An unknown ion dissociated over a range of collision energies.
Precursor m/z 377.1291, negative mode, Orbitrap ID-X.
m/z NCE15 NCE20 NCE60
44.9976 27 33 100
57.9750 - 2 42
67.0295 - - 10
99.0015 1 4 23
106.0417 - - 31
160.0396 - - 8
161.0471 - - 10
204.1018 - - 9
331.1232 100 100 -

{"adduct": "[M+HCOO]-", "fragments": "331.1232 C16H19N4O2S-", "formula": "C16H20N4O2S", "smiles": "c1(C(=O)NC2CN(c3nnc(C)s3)C2)ccc(OC(C)C)cc1"}
